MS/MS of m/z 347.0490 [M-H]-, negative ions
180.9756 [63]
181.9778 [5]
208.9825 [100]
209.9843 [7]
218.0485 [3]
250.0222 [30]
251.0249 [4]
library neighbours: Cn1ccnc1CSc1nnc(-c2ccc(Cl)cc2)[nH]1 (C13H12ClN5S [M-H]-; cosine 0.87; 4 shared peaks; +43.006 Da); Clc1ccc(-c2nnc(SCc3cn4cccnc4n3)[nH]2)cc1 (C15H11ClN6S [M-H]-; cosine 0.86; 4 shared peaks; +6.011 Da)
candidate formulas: C14H13ClN6OS (+0.8 ppm), C11H11ClF2N6O3 (+3.9 ppm), C12H20F3O2PS2 (-9.1 ppm); 135 CHNOPSFCl formulas within 10 ppm
formula: C14H13ClN6OS
precursor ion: C14H12ClN6OS-
smiles: C=CCn1c(SCc2nc(=O)[nH][nH]2)nnc1-c1cccc(Cl)c1
instrument: Bruker timsTOF Pro 2
collision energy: 40 eV
ccs: 176.4
